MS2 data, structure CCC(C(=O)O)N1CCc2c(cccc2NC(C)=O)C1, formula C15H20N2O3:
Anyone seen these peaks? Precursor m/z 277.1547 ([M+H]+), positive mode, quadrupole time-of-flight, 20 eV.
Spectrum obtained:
#peak_mz	relative abundance
132.082	9
174.092	11
231.150	100
277.155	33
CCS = 163.4
